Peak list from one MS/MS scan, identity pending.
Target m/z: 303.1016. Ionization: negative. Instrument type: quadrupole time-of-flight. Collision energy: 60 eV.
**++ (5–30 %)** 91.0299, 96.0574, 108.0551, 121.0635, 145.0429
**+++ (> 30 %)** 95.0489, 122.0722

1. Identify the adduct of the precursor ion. [M-H]-
2. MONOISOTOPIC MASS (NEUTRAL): 304.1091
3. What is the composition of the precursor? C15H16ClN4O-
4. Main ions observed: 122.0722 C6H8N3-, 108.0551 C5H6N3-, 96.0574 C4H6N3-, 91.0299 C5H3N2-
5. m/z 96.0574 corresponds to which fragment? C4H6N3-
6. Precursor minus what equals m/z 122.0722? C9H8ClNO
7. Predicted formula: C15H17ClN4O
8. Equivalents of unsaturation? 9
9. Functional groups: amide; benzene ring; pyrrolidine; aryl chloride
10. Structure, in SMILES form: Cc1nc(C2CCN(C(=O)c3ccc(Cl)c(C)c3)C2)n[nH]1
